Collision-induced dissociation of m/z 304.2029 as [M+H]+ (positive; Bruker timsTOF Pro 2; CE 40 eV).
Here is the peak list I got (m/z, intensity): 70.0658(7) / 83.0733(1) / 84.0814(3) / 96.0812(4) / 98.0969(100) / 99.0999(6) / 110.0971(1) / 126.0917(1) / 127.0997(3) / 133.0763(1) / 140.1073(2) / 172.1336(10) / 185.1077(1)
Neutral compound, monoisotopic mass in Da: 303.1947. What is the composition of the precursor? C17H26N3O2+. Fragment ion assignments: 172.1336 C9H18NO2+, 98.0969 C6H12N+, 96.0812 C6H10N+, 84.0814 C5H10N+, 70.0658 C4H8N+. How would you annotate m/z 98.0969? C6H12N+. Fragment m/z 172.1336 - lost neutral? C8H8N2. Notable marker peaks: 84.0814 = tetrahydropyridinium (piperidine type). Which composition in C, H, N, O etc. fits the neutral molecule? C17H25N3O2. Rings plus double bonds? 7. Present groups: alcohol; methoxy; tertiary amine; benzene ring; piperidine; imidazole. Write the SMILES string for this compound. COCC(O)CN1CCC(n2c(C)nc3ccccc32)CC1.
